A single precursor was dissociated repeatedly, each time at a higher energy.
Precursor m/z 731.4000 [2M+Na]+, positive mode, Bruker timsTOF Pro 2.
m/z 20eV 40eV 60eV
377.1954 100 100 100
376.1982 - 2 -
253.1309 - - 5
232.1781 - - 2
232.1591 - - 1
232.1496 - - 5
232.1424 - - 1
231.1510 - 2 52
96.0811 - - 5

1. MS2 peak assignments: 377.1954 C20H26N4NaO2+, 231.1510 C14H19N2O+
2. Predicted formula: C20H26N4O2
3. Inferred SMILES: CN(C(=O)CN1CCCCC1c1nnc(C2CCC2)o1)c1ccccc1
4. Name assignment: 2-[2-(5-cyclobutyl-1,3,4-oxadiazol-2-yl)piperidin-1-yl]-N-methyl-N-phenylacetamide
